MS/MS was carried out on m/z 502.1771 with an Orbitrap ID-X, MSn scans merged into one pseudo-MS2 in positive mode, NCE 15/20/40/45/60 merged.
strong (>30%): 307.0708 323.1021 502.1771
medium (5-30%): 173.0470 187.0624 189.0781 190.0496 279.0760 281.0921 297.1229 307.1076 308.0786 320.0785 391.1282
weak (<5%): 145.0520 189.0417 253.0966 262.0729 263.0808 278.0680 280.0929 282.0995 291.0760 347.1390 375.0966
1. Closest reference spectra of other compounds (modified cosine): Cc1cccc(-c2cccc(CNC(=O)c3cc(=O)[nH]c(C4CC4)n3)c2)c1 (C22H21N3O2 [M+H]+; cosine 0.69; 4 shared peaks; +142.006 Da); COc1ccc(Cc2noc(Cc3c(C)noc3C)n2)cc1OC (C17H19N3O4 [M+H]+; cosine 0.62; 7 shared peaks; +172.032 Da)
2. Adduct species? [M+H]+
3. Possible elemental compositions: C28H24FN3O5 (-0.4 ppm), C16H33ClN7O5PS (+1.6 ppm), C16H28FN5O12 (-4.0 ppm); 179 CHNOPSFCl formulas within 5 ppm
4. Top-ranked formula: C28H24FN3O5
5. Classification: Ethers
6. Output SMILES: COc1cc2nccc(Oc3ccc(NC(=O)C4(C(=O)Nc5ccc(F)cc5)CC4)cc3)c2cc1OC
7. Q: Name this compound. Cabozantinib
